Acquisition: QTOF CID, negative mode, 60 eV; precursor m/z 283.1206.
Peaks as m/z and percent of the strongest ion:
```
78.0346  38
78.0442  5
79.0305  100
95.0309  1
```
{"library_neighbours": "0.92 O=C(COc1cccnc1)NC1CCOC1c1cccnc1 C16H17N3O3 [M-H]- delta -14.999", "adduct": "[M-H]-", "formula": "C15H16N4O2", "smiles": "O=C(NC1CCCOC1c1ccncc1)c1ccnnc1"}
